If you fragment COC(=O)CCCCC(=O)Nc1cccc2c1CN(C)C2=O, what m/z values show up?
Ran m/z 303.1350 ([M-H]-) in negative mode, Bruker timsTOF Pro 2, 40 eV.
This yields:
{"mz": [81.035, 83.050, 117.047, 146.049, 161.072, 172.028, 187.051], "height": [11, 16, 9, 64, 100, 7, 8], "assignment": ["C5H5O-", "C5H7O-", "C7H5N2-", "C8H6N2O-", "C9H9N2O-", "C9H4N2O2-", "C10H7N2O2-"]}
CCS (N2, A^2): 177.8
